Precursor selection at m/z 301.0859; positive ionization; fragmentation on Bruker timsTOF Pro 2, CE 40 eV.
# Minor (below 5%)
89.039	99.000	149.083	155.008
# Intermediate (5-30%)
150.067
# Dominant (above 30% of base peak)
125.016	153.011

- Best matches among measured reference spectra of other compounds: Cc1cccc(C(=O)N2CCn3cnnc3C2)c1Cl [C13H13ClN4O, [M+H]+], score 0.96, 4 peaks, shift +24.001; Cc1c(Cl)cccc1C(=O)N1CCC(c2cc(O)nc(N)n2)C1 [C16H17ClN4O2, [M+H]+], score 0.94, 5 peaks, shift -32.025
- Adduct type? [M+H]+
- Neutral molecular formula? C15H13ClN4O
- Can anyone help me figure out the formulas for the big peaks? 153.011 C8H6ClO+; 125.016 C7H6Cl+; 89.039 C7H5+
- 2D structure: Cc1cc(Cl)ccc1C(=O)N=c1ccnc2n(C)[nH]cc1-2
